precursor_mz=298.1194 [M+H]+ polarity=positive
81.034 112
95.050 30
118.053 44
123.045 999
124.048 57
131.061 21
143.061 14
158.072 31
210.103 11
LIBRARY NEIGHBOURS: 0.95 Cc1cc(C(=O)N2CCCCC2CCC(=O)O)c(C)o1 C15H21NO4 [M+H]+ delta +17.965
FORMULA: C16H15N3O3
FRAGMENTS: 158.072 C9H8N3+; 118.053 C7H6N2+; 95.050 C6H7O+; 81.034 C5H5O+
SMILES: CC(=O)Nc1ccccc1-c1noc(-c2cc(C)oc2C)n1
INSTRUMENT: Bruker timsTOF Pro 2
COLLISION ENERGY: 40 eV
CCS: 171.7
